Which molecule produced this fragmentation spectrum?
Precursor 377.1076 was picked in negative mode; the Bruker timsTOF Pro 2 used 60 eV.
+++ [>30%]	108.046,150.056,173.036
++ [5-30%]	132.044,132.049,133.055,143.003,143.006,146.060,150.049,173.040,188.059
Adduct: [M-H]-
Formula: C19H20ClFN2O3
Smiles: O=c1ccc(C(=O)NC2(Cc3ccc(F)cc3Cl)CCOCC2)cn1C
Name: N-{4-[(2-chloro-4-fluorophenyl)methyl]oxan-4-yl}-1-methyl-6-oxo-1,6-dihydropyridine-3-carboxamide
